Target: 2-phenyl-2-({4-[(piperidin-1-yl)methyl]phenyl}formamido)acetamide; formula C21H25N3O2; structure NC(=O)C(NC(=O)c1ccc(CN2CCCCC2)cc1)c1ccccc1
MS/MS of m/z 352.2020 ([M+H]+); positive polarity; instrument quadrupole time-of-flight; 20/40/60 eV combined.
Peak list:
large (>30%): 118.042, 352.203 [C21H26N3O2+]
medium (5-30%): 89.039 [C7H5+], 90.047 [C7H6+], 91.055 [C7H7+], 194.097 [C14H12N+], 195.105 [C14H13N+], 206.097 [C15H12N+], 223.100 [C15H13NO+], 224.107 [C15H14NO+], 267.114 [C16H15N2O2+]
small (<5%): 202.124 [C13H16NO+]
